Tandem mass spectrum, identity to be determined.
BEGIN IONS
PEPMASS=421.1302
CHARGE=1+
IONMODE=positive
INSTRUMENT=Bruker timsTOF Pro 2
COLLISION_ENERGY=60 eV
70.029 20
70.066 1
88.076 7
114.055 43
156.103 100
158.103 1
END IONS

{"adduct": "[M+Na]+", "neutral_mass": "398.1413", "precursor_ion": "C20H22N4NaO3S+", "formula": "C20H22N4O3S", "smiles": "O=C(CCCSc1nnc(-c2ccco2)n1-c1ccccc1)N1CCOCC1", "name": "4-{[5-(furan-2-yl)-4-phenyl-4H-1,2,4-triazol-3-yl]sulfanyl}-1-(morpholin-4-yl)butan-1-one"}
